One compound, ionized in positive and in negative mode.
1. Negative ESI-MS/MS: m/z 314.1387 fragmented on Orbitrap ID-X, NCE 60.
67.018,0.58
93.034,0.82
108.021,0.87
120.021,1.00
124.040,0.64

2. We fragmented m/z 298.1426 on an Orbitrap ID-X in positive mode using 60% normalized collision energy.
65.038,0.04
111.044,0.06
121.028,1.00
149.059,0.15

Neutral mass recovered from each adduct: 315.1460 from 314.1387 as [M-H]-; 315.1459 from 298.1426 as [M+H-H2O]+.
formula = C18H21NO4
fragments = from the [M+H-H2O]+ precursor, 149.059 C9H9O2+, 121.028 C7H5O2+, 111.044 C6H7O2+, 65.038 C5H5+
smiles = CCOc1ccc(C(=O)NCC(O)(c2ccco2)C2CC2)cc1
